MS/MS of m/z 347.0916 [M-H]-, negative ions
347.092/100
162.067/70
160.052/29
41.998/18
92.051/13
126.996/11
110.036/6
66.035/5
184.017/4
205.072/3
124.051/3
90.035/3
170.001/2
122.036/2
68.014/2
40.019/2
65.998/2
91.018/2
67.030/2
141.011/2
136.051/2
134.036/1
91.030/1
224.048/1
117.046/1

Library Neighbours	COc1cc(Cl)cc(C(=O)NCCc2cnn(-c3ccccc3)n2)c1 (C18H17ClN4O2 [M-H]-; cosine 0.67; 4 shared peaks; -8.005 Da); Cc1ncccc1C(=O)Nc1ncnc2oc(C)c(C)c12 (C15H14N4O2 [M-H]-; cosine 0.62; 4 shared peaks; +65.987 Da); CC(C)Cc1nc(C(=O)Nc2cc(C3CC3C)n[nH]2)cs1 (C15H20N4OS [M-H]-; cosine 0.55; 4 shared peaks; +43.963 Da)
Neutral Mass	348.0989
Formula	C16H17ClN4O3
Smiles	Clc1ccc(C(=O)NC2CCN(c3cc(=O)[nH]cn3)C2)cc1OC
Instrument	Orbitrap ID-X, MSn scans merged into one pseudo-MS2
Collision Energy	stepped or merged NCE 20/40/45/60
